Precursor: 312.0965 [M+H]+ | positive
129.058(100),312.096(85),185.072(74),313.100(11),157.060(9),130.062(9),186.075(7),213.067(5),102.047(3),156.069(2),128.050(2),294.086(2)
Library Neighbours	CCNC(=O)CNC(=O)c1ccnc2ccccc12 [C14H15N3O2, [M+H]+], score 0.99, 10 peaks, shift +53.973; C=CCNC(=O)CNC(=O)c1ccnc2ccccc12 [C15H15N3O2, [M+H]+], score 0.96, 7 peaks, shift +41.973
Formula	C14H12F3N3O2
Fragments	213.067 C12H9N2O2+, 157.060 C4H8F3N2O+
Rdbe	9
Smiles	O=C(CNC(=O)c1ccnc2ccccc12)NCC(F)(F)F
Instrument	Bruker timsTOF Pro 2
Collision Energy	stepped 20/40/60 eV
Ccs	172.7
